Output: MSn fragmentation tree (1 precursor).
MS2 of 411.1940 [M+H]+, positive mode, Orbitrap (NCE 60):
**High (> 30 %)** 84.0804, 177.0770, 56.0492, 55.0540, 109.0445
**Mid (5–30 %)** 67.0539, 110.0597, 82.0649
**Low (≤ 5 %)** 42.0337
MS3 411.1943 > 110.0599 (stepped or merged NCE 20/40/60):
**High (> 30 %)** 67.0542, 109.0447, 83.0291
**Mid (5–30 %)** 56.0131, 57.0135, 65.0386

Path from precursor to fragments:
C21H24FN6O2+ -(C15H16FN5O)-> C6H8NO+
1. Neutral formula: C21H23FN6O2
2. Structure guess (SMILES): Cn1cc(-c2cnc(OC3CCN(C(=O)NCc4ccc(F)cc4)CC3)nc2)cn1
